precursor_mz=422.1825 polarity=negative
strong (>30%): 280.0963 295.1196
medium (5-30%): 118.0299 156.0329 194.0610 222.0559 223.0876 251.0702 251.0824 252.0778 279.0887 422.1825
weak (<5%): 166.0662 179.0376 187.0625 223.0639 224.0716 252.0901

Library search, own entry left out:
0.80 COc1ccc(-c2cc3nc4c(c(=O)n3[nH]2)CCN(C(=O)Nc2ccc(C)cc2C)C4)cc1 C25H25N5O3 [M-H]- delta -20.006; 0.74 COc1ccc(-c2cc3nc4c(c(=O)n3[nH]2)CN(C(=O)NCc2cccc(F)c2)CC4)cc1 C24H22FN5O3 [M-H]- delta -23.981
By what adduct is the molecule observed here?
[M-H]-
Monoisotopic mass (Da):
423.1907
Possible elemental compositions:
C13H31ClFN5O7 (+0.4 ppm), C22H25N5O4 (-2.1 ppm), C19H34FNO4S2 (-3.7 ppm), C22H30FNO4S (+4.3 ppm), C17H34ClF3NO3P (-4.5 ppm); 59 CHNOPSFCl formulas within 5 ppm
Best-fit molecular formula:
C22H25N5O4
Peak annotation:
295.1196 C16H15N4O2-, 279.0887 C15H11N4O2-, 252.0778 C14H10N3O2-, 251.0824 C15H11N2O2-, 156.0329 C9H4N2O-
Output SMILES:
N1(C(=O)NCC2CCCO2)CCc2c(nc3cc(-c4ccc(OC)cc4)[nH]n3c2=O)C1
Instrument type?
Orbitrap ID-X, MSn scans merged into one pseudo-MS2
CE:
NCE 20/40/45/60 merged
